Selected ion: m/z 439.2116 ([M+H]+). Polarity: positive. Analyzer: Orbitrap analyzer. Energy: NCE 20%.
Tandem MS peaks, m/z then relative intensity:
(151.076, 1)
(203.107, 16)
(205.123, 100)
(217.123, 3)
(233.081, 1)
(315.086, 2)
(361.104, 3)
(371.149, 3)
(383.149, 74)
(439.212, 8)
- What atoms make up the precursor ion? C26H31O6+
- Fragment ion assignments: 383.149 C22H23O6+; 205.123 C13H17O2+; 203.107 C13H15O2+
- Which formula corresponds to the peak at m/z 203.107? C13H15O2+
- Suggest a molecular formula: C26H30O6
- Calc. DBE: 12
- Which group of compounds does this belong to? O-methylated isoflavonoids
- Biosynthetic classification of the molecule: Shikimates and Phenylpropanoids / Isoflavonoids / Isoflavanones
- Record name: Tomentosanol A
- In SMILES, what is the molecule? C=CC(C)(C)c1cc(C2COc3cc(O)c(CC=C(C)C)c(O)c3C2=O)c(OC)cc1O
- Reported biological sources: Sophora tonkinensis, Sophora tomentosa
